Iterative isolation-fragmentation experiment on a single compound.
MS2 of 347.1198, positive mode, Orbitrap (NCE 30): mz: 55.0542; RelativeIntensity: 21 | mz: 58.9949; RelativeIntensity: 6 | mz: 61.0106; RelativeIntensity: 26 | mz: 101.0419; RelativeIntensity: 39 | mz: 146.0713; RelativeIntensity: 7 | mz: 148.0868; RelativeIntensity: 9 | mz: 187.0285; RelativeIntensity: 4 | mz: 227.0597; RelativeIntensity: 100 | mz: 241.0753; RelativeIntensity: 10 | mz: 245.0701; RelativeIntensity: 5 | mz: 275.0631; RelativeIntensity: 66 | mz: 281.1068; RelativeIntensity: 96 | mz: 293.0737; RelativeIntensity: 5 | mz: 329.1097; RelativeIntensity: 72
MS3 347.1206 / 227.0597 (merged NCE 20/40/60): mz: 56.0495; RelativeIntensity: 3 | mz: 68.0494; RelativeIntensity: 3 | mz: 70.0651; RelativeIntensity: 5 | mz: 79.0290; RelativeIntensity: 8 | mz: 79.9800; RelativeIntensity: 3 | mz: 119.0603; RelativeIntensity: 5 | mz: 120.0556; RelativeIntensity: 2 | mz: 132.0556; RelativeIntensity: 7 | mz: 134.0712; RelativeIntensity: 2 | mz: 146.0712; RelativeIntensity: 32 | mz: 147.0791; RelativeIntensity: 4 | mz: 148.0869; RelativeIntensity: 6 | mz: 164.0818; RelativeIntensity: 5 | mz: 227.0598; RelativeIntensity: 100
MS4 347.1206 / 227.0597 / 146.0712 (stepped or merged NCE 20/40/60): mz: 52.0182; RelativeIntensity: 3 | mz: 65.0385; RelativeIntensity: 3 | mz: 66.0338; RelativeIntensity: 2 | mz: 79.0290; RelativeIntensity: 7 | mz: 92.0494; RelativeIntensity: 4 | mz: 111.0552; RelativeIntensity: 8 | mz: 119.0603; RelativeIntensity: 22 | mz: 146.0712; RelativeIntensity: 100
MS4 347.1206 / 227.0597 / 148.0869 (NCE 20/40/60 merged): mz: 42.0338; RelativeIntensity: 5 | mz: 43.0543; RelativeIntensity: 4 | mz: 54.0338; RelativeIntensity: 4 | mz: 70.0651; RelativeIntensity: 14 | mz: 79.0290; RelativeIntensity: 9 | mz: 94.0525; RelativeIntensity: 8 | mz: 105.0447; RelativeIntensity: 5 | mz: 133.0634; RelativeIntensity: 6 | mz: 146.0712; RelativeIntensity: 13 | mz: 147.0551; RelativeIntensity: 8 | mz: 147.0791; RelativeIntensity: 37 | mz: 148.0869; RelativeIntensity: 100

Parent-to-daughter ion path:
C13H23N4O3S2+, minus C5H12OS gives C8H11N4O2S+, minus H3NO2S gives C8H8N3+
C13H23N4O3S2+, minus C5H12OS gives C8H11N4O2S+, minus HNO2S gives C8H10N3+
adduct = [M+H]+
formula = C13H22N4O3S2
smiles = CSCC(C)(O)CNc1ccc(S(=O)(=O)NCC2CC2)nn1
